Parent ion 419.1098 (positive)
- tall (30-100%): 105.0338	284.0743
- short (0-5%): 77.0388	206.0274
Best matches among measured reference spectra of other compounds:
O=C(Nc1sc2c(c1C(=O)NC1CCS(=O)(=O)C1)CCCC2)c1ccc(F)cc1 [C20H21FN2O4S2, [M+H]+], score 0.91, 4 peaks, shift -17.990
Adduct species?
[M+H]+
Formula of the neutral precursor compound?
C20H22N2O4S2
Which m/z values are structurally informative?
105.0338 = benzoyl, 77.0388 = phenyl
Which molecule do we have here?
2-benzamido-N-(1,1-dioxo-1lambda6-thiolan-3-yl)-4,5,6,7-tetrahydro-1-benzothiophene-3-carboxamide
SMILES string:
O=C(Nc1sc2c(c1C(=O)NC1CCS(=O)(=O)C1)CCCC2)c1ccccc1
MS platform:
Bruker timsTOF Pro 2
Energy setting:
40 eV
Collision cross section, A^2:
202.1
